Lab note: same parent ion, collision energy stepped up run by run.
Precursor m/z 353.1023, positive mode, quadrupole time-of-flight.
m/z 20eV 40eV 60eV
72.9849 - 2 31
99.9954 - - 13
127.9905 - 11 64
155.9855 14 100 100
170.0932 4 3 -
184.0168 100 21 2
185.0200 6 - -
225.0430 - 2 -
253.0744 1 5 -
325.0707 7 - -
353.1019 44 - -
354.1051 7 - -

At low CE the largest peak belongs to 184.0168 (C8H7ClNO2+); by high CE, 155.9855 (C6H3ClNO2+) is largest.
Question: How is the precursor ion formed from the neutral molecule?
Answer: [M+H]+
Question: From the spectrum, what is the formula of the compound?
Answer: C15H17ClN4O4
Question: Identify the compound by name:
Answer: 5-chloro-6-ethoxy-N-[(3S,4S)-4-(1H-pyrazol-4-yloxy)oxolan-3-yl]pyridine-3-carboxamide
Question: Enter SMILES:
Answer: O(c1cn[nH]c1)C1COCC1NC(=O)c1cnc(OCC)c(Cl)c1
